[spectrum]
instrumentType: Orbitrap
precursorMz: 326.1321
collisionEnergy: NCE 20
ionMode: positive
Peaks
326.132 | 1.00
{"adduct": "[M+H]+", "formula": "C18H19N3OS"}
